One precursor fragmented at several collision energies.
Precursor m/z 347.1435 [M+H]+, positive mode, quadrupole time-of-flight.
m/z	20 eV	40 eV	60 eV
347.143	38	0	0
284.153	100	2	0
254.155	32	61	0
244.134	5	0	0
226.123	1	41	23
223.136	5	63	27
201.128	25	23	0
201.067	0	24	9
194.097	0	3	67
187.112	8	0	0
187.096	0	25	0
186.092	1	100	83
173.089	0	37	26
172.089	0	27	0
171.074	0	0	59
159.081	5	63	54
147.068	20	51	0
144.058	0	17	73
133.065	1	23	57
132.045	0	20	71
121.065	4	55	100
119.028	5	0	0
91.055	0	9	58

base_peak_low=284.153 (C17H20N2O2+); base_peak_high=121.065 (C8H9O+)
1. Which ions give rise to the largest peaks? 284.153 C17H20N2O2+; 201.128 C14H17O+; 201.067 C11H9N2O2+; 172.089 C12H12O+; 159.081 C11H11O+; 147.068 C9H9NO+; 144.058 C10H8O+; 133.065 C9H9O+
2. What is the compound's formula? C18H22N2O3S
3. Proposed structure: COc1ccc(C2(c3nc(CS(C)=O)no3)CC3(CCC3)C2)cc1
